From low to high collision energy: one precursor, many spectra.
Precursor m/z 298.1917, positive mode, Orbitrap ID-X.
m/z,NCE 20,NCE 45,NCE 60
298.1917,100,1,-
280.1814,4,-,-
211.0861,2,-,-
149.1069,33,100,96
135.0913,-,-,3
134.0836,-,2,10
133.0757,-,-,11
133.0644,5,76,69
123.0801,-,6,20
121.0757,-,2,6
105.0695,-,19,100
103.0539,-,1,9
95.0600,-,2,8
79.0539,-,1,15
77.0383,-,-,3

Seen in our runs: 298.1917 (C18H24N3O+) tops the low-energy scan, 105.0695 (C8H9+) tops the high-energy scan.
adduct: [M+H]+
formula: C18H23N3O
smiles: C(NC(=O)c1cc(C)ccc1C)C1CCCn2cc(C)nc21
